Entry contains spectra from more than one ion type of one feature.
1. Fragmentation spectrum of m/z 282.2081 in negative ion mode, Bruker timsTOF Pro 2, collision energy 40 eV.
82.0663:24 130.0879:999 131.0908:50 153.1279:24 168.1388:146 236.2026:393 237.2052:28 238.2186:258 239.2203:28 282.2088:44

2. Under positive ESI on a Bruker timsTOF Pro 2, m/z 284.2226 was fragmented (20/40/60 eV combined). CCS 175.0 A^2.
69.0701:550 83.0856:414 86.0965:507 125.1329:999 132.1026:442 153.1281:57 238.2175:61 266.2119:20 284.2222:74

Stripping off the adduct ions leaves 283.2154 from 282.2081 as [M-H]-, 283.2153 from 284.2226 as [M+H]+.
{"formula": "C16H29NO3", "fragments": "from the [M-H]- precursor, 238.2186 C15H28NO-; 236.2026 C15H26NO-; 168.1388 C10H18NO-; 130.0879 C6H12NO2-", "smiles": "CC(C)CC(NC(=O)C1CCC(C(C)C)CC1)C(=O)O", "name": "(2R)-4-methyl-2-{[(1r,4r)-4-(propan-2-yl)cyclohexyl]formamido}pentanoic acid"}
